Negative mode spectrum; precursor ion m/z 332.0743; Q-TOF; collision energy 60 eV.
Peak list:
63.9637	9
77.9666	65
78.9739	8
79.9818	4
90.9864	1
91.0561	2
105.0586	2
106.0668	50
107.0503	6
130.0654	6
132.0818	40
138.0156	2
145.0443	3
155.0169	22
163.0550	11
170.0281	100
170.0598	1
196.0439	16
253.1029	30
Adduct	[M-H]-
Neutral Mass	333.0817
Formula	C12H19N3O4S2
Rdbe	5
Groups	sulfonamide; benzene ring; piperidine
Smiles	Cc1ccc(S(=O)(=O)NC2CCN(S(N)(=O)=O)CC2)cc1
